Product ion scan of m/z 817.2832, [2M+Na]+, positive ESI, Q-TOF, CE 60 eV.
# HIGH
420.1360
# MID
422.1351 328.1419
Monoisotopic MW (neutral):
397.1460
Assigned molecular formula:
C21H23N3O3S
2D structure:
O=C(NCCN1CCCS1(=O)=O)c1cn(Cc2ccccc2)c2ccccc12
Which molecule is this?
1-benzyl-N-[2-(1,1-dioxo-1lambda6,2-thiazolidin-2-yl)ethyl]-1H-indole-3-carboxamide
